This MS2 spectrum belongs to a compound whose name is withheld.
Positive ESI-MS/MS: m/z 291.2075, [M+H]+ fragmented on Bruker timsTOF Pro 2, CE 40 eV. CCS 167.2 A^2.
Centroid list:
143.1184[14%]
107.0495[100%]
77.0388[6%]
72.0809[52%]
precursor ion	C17H27N2O2+
fragments	143.1184 C7H15N2O+, 107.0495 C7H7O+, 77.0388 C6H5+, 72.0809 C4H10N+
formula	C17H26N2O2
rdbe	6
groups	lactam; phenol; secondary amine; benzene ring
smiles	CC(CCc1ccc(O)cc1)NC1CCN(C(C)C)C1=O
